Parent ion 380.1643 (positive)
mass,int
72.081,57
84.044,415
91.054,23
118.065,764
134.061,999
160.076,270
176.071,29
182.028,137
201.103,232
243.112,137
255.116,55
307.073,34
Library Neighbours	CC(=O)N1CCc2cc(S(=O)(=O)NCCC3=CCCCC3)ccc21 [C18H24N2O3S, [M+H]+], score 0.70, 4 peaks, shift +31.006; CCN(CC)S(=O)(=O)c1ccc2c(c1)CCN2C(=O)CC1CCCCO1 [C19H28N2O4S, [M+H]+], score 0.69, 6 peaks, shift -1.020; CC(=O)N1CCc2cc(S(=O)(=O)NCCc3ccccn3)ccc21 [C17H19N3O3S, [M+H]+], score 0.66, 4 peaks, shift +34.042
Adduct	[M+H]+
Formula	C18H25N3O4S
Fragments	243.112 C14H15N2O2+; 201.103 C12H13N2O+; 182.028 C8H8NO2S+; 160.076 C10H10NO+; 134.061 C8H8NO+; 118.065 C8H8N+; 84.044 C4H6NO+; 72.081 C4H10N+
Smiles	c1cc2c(cc1S(=O)(=O)N(CC)CC)CCN2C(=O)CC1CCC(=O)N1
Name	N,N-diethyl-1-[2-(5-oxopyrrolidin-2-yl)acetyl]-2,3-dihydro-1H-indole-5-sulfonamide
Instrument	Bruker timsTOF Pro 2
Collision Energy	40 eV
Ccs	179.4
